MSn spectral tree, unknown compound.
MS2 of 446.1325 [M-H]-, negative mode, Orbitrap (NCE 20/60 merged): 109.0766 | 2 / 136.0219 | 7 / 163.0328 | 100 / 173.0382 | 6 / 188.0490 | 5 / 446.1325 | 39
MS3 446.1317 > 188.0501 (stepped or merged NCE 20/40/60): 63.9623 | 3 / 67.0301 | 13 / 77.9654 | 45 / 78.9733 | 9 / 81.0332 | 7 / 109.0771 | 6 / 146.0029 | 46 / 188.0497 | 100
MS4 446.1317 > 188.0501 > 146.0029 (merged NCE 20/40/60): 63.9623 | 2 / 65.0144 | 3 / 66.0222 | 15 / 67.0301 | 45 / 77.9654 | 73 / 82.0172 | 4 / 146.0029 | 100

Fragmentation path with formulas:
C20H24N5O3S2- -(C14H14N2OS)-> C6H10N3O2S- -(C3H6)-> C3H4N3O2S-
1. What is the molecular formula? C20H25N5O3S2
2. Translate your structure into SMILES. Cc1ccc2nc(NC(=O)C3CCN(S(=O)(=O)c4cn(C(C)C)cn4)CC3)sc2c1
3. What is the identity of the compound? N-(6-METHYL-1,3-BENZOTHIAZOL-2-YL)-1-{[1-(PROPAN-2-YL)-1H-IMIDAZOL-4-YL]SULFONYL}PIPERIDINE-4-CARBOXAMIDE
